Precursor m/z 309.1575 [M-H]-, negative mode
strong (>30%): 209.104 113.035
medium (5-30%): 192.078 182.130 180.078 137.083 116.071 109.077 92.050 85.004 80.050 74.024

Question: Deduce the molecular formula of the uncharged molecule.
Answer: C14H22N4O4
Question: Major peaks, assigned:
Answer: 209.104 C9H13N4O2-, 192.078 C9H10N3O2-, 180.078 C8H10N3O2-, 137.083 C6H9N4-, 116.071 C5H10NO2-, 92.050 C6H6N-, 80.050 C5H6N-, 74.024 C2H4NO2-
Question: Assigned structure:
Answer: CCOC(=O)c1n[nH]nc1C1CCCN1C(=O)COCCC
Question: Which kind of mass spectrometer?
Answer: Orbitrap ID-X
Question: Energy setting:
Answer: 45% (normalized)
